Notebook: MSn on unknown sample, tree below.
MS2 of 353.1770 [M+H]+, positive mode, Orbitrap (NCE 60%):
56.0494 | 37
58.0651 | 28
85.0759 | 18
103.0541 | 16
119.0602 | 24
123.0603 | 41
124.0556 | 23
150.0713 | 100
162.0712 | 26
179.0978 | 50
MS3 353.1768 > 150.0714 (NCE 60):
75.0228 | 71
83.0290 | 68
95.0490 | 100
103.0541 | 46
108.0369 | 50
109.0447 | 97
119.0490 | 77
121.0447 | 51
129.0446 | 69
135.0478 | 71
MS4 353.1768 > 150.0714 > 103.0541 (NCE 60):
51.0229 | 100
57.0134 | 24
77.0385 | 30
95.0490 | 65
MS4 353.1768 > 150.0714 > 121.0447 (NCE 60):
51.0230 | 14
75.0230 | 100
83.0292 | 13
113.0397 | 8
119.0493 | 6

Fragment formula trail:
C20H22FN4O+ -(C11H13N3O)-> C9H9FN+ -(CH2FN)-> C8H7+
C20H22FN4O+ -(C11H13N3O)-> C9H9FN+ -(CH3N)-> C8H6F+
formula: C20H21FN4O
smiles: CC(C(=O)N1CCNC(c2cccc(F)c2)C1)n1cnc2ccccc21
